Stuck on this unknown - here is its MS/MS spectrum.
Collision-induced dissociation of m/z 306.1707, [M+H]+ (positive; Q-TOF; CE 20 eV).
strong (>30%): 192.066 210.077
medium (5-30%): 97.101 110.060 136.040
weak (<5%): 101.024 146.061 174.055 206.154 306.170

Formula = C17H23NO4
Smiles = CC(C(=O)O)C(=O)Nc1ccccc1OCC1CCCCC1
